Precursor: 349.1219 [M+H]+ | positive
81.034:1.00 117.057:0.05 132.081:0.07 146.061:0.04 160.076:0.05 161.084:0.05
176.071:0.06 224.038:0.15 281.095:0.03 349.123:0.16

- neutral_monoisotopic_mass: 348.1144
- Which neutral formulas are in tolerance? C17H20N2O4S (+0.7 ppm), C9H20Cl2F2N8 (-2.8 ppm), C20H19F3S (-3.8 ppm), C13H22ClN4O3P (+8.1 ppm); 89 CHNOPSFCl formulas within 10 ppm
- Give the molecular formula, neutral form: C17H20N2O4S
- Which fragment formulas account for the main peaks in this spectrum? 224.038 C10H10NO3S+, 161.084 C10H11NO+, 160.076 C10H10NO+, 146.061 C9H8NO+, 132.081 C9H10N+, 117.057 C8H7N+, 81.034 C5H5O+
- Does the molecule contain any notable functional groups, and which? lactam; sulfonamide; benzene ring; furan
- Output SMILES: CCN(Cc1ccoc1)S(=O)(=O)c1ccc2c(c1)C(C)(C)C(=O)N2
- Instrument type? Bruker timsTOF Pro 2
- Which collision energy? stepped 20/40/60 eV
- CCS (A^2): 181.1
